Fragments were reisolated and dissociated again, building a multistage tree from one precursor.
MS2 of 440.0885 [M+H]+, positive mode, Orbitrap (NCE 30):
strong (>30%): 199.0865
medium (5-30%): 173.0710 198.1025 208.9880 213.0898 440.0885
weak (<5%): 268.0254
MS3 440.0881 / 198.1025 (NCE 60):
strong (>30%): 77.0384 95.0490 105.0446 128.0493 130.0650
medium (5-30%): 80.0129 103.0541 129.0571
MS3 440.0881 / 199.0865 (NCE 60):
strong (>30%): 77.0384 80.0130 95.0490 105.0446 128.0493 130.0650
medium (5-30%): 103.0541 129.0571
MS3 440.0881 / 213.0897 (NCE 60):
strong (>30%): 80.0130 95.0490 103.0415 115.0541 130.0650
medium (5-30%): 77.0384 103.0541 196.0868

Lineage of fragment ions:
C19H17F3N3O4S+, minus C7H5F3O4S gives C12H12N3+
C19H17F3N3O4S+, minus C7H6F3NO3S gives C12H11N2O+
FORMULA: C19H16F3N3O4S
SMILES: O=c1ccc(-c2ccccc2)nn1CCNS(=O)(=O)c1ccc(OC(F)(F)F)cc1
